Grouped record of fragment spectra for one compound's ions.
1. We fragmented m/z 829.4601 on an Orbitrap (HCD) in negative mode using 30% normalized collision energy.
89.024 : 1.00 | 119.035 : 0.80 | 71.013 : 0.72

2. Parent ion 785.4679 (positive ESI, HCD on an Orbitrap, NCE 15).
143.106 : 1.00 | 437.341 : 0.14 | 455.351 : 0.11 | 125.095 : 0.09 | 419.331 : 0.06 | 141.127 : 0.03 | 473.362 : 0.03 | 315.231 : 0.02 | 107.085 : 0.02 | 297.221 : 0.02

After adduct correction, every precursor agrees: 784.4619 from 829.4601 as [M+HCOO]-; 784.4606 from 785.4679 as [M+H]+.
MolecularFormula: C41H68O14
Label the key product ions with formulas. from the [M+HCOO]- precursor, 119.035 C4H7O4-; 89.024 C3H5O3-; 71.013 C3H3O2-
What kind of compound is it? Steroidal glycosides
Putative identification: Astragaloside IV
Top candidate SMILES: C1(C(C)(C)O)CCC(C)(C2C(O)CC3(C)C4CC(OC5OC(CO)C(O)C(O)C5O)C5C(C)(C)C(OC6OCC(O)C(O)C6O)CCC56CC46CCC23C)O1
Which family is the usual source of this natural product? Fabaceae
